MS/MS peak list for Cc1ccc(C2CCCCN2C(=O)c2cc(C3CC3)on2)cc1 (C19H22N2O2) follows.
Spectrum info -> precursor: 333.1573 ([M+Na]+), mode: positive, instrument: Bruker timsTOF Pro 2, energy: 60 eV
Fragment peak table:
77.038 [18] [C6H5+]
79.054 [10] [C6H7+]
91.054 [48] [C7H7+]
103.055 [12] [C8H7+]
105.070 [100] [C8H9+]
115.054 [9] [C9H7+]
116.062 [14] [C9H8+]
119.049 [6]
129.070 [16] [C10H9+]
131.085 [17] [C10H11+]
142.077 [19] [C11H10+]
144.094 [6] [C11H12+]
